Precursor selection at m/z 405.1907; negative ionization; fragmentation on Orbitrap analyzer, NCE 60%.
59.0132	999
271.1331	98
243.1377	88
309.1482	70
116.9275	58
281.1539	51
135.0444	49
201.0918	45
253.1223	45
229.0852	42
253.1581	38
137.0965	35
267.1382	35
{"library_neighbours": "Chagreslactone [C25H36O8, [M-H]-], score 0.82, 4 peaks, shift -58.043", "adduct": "[M-H]-", "formula": "C22H30O7", "fragments": "309.1482 C20H21O3-, 281.1539 C19H21O2-, 271.1331 C17H19O3-, 253.1223 C17H17O2-, 243.1377 C16H19O2-, 201.0918 C13H13O2-, 135.0444 C8H7O2-, 59.0132 C2H3O2-", "groups": "ester, ketone, alcohol", "smiles": "C=C1C(=O)C23C(O)C1CCC2C12COC3(O)C(O)C1C(C)(C)CCC2OC(C)=O", "name": "Lasiokaurin", "reported_from": "Isodon longitubus, Isodon rugosus, Isodon rubescens and 9 more"}
